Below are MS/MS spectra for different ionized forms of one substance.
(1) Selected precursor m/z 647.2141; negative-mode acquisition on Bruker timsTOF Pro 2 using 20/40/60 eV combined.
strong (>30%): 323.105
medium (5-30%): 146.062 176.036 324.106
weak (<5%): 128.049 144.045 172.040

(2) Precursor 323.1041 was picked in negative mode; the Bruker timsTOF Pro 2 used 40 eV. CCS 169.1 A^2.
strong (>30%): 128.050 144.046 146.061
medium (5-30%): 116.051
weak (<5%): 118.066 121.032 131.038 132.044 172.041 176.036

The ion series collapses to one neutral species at 324.1107 from 647.2141 as [2M-H]-; 324.1114 from 323.1041 as [M-H]-.
- what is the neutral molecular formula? C18H16N2O4
- Fragmentation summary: from the [2M-H]- precursor, 323.105 C18H15N2O4-; 176.036 C9H6NO3-; 146.062 C9H8NO-
- Can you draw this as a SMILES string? O=C1CC(C(=O)NCc2ccc(C(=O)O)cc2)c2ccccc2N1
